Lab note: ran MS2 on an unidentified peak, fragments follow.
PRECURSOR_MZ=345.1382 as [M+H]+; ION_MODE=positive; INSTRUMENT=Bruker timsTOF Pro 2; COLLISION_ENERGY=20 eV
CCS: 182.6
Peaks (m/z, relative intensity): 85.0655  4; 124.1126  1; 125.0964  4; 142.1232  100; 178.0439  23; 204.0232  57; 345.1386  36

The [M+H]+ assignment implies a neutral mass of 345.1382 - 1.0073 = 344.1309 Da.
Elemental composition C17H20N4O2S (+0.7 ppm, RDBE 10), picked from 72 formulas within 10 ppm.
Going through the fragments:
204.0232 C9H6N3OS+, loss of C8H15NO
178.0439 C8H8N3S+, loss of C9H13NO2
142.1232 C8H16NO+, loss of C9H5N3OS
125.0964 C8H13O+, loss of C9H8N4OS
85.0655 C5H9O+, loss of C12H12N4OS
It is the C17H20N4O2S compound drawn as O=C(Nc1nnc(-c2ccccc2)s1)NC1(C2CCCCO2)CC1.
